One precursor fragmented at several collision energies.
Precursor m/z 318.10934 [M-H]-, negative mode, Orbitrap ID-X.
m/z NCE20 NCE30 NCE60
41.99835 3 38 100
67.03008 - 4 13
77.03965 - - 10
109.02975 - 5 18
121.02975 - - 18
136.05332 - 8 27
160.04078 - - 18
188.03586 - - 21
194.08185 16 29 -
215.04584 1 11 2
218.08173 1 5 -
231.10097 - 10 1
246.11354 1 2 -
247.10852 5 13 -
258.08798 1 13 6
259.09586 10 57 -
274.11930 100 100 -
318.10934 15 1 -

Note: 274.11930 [C14H16N3O3-] is the top peak at low CE, replaced by 41.99835 [CNO-] once the energy is high.
1. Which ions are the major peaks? 274.11930 C14H16N3O3-; 258.08798 C13H12N3O3-; 194.08185 C10H12NO3-; 160.04078 C9H6NO2-; 136.05332 C8H8O2-; 67.03008 C3H3N2-; 41.99835 CNO-
2. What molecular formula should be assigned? C15H17N3O5
3. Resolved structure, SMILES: COc1cc(C(=O)Nc2cnn(CC(=O)O)c2)cc(OC)c1C
